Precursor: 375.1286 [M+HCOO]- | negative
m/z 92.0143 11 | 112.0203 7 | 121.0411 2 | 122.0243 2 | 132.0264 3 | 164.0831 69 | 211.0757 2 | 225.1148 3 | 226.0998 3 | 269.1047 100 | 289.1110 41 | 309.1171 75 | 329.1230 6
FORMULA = C14H17F3N4O2
PRECURSOR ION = C15H18F3N4O4-
FRAGMENTS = 309.1171 C14H15F2N4O2-, 289.1110 C14H14FN4O2-, 269.1047 C14H13N4O2-, 164.0831 C8H10N3O-, 92.0143 C5H2NO-
SMILES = CN(C)c1ccc(C(=O)N2CC(C(N)=O)C(C(F)(F)F)C2)cn1
INSTRUMENT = Bruker timsTOF Pro 2
COLLISION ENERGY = 20/40/60 eV combined
CCS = 182.6
